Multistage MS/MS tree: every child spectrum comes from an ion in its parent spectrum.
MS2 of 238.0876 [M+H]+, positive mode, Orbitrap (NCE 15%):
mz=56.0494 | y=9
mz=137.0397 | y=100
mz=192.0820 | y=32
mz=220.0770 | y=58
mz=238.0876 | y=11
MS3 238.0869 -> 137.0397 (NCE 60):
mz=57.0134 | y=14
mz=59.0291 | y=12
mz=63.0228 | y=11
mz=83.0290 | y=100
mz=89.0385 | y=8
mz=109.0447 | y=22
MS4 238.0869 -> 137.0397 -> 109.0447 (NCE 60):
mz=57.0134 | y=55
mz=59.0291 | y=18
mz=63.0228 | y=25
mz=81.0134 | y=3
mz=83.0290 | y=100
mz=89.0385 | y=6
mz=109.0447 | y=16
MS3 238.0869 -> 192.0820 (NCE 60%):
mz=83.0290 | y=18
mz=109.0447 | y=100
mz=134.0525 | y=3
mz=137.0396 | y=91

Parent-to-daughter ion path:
C12H13FNO3+ -(C4H7NO2)-> C8H6FO+ -(CO)-> C7H6F+
C12H13FNO3+ -(CH2O2)-> C11H11FNO+
From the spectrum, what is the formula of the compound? C12H12FNO3. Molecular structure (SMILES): Cc1ccc(F)c(C(=O)NC2(C(=O)O)CC2)c1.
